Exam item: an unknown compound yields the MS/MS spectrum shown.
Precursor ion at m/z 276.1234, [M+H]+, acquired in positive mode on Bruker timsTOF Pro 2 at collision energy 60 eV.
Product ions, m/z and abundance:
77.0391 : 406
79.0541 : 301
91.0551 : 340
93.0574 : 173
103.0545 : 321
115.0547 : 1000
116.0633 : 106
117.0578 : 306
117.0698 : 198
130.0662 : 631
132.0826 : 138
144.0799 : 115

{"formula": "C15H17NO4", "smiles": "c1cc(NC(=O)C2CCOC2)ccc1C1CC1C(=O)O"}
